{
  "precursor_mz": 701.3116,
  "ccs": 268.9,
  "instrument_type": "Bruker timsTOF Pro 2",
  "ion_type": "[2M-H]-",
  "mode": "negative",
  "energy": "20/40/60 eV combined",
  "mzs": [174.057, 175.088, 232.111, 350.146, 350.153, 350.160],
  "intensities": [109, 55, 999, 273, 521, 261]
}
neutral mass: 351.1583
formula: C20H21N3O3
fragments: 350.153 C20H20N3O3-, 232.111 C12H14N3O2-, 174.057 C10H8NO2-
groups: amide, benzene ring
smiles: O=C(Cc1ccccc1)NCC(=O)Nc1ccc(C(=O)NC2CC2)cc1
